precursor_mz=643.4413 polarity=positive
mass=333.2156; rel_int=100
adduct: [2M+Na]+
formula: C17H30N2O3
fragments: 333.2156 C17H30N2NaO3+
instrument: Bruker timsTOF Pro 2
collision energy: 60 eV
ccs: 272.5
